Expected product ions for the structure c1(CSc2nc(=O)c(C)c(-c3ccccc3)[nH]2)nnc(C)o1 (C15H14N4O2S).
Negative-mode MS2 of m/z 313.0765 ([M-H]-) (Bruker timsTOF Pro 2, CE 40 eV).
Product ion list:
s [> 30 %]: 183.0566 [C11H7N2O-] / 228.0366 / 255.0471
m [5–30 %]: 95.9794 [C3N2S-] / 217.0443 [C11H9N2OS-]
w [≤ 5 %]: 70.9841 / 169.0417 [C10H5N2O-] / 215.0279 [C11H7N2OS-]
CCS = 179.3
